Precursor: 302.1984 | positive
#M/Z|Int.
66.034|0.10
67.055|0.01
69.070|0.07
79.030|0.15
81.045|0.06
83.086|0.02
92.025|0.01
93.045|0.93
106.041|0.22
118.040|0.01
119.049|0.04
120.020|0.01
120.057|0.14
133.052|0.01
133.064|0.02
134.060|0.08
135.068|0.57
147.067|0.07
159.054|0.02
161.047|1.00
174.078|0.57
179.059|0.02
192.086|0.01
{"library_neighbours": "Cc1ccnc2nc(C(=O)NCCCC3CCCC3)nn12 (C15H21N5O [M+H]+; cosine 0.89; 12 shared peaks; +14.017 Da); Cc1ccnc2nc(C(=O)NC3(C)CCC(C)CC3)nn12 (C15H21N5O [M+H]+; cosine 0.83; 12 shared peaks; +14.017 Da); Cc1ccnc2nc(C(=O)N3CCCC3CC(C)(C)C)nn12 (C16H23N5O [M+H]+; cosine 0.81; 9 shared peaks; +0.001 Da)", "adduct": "[M+H]+", "formula": "C16H23N5O", "precursor_ion": "C16H24N5O+", "groups": "amide; pyrimidine", "smiles": "Cc1ccnc2nc(C(=O)N(C)CCC3CCCCC3)nn12", "name": "N-(2-cyclohexylethyl)-N,7-dimethyl-[1,2,4]triazolo[1,5-a]pyrimidine-2-carboxamide", "instrument": "Bruker timsTOF Pro 2", "collision_energy": "60 eV", "ccs": "173.7"}
